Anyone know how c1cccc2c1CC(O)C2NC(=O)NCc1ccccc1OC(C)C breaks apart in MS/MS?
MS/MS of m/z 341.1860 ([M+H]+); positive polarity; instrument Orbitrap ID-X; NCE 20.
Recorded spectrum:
{"masses": [107.049,133.065,149.096,150.091,209.129], "heights": [25,26,100,20,4], "ann": ["C7H7O+","C9H9O+","C10H13O+","C9H12NO+","C11H17N2O2+"]}
